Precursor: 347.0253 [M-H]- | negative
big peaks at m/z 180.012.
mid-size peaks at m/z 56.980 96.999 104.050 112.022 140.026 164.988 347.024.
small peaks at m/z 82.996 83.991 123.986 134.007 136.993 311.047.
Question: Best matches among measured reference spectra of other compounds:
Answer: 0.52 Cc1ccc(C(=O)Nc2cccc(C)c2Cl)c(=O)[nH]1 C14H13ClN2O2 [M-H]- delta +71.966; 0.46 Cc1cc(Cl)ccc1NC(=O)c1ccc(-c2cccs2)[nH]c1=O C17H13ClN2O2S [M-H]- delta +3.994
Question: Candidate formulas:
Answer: C14H9FN4O4S (-0.8 ppm), C17H14ClO4P (+2.2 ppm), C16H13ClN2O3S (-2.8 ppm); 68 CHNOPSFCl formulas within 5 ppm
Question: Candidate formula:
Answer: C16H13ClN2O3S
Question: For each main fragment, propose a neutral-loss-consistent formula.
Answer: 180.012 C8H6NO2S-; 140.026 C7H7ClN-; 104.050 C7H6N-
Question: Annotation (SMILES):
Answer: Cc1ccc(NC(=O)c2c(O)c3sccc3n(C)c2=O)c(Cl)c1
Question: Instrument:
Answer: Orbitrap ID-X, MSn scans merged into one pseudo-MS2
Question: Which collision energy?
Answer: NCE 20/30/40/60 merged
